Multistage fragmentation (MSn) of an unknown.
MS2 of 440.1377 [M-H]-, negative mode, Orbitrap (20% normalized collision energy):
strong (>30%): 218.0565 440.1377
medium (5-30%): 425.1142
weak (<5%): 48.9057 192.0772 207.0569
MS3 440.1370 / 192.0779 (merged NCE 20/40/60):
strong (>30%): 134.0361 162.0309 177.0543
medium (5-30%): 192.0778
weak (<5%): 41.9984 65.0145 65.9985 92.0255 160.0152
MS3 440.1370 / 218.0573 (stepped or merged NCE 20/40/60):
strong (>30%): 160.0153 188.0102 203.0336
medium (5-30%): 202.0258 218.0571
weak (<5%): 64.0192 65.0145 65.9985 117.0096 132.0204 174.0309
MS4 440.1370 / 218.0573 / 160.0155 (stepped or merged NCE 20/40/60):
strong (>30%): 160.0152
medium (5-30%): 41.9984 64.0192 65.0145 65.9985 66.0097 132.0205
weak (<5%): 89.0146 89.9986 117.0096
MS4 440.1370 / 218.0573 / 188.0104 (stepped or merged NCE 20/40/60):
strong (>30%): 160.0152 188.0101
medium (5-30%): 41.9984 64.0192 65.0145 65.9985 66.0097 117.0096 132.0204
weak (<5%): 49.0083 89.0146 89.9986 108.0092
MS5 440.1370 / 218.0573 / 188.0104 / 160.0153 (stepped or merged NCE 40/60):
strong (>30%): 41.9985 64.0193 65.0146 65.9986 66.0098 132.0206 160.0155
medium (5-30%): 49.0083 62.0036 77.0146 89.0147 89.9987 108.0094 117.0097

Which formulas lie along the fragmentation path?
C21H19FN5O5-, minus C12H9FN2O3 gives C9H10N3O2-
C21H19FN5O5-, minus C11H11FN2O2 gives C10H8N3O3-, minus C2H6 gives C8H2N3O3-, minus CO gives C7H2N3O2-
1. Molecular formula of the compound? C21H20FN5O5
2. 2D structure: COc1cc2nc(NC(=O)CN3C(=O)NC(C)(c4ccc(F)cc4)C3=O)[nH]c2cc1OC
